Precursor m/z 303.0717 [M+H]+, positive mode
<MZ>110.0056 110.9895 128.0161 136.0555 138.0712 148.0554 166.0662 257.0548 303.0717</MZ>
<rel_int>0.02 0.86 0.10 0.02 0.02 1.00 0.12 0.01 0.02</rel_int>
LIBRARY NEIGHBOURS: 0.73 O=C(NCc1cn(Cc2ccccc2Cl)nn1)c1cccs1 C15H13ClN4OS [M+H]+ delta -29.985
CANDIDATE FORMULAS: C14H11FN4OS (+2.2 ppm), C9H6F4N8 (-2.4 ppm), C12H18Cl2F2O2 (-2.5 ppm), C7H19N4O3PS2 (+2.7 ppm); 26 CHNOPSFCl formulas within 5 ppm
FORMULA: C14H11FN4OS
RDBE: 11
SMILES: O=C(NCc1cn(-c2ccc(F)cc2)nn1)c1cccs1
INSTRUMENT: Orbitrap ID-X
COLLISION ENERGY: NCE 30%
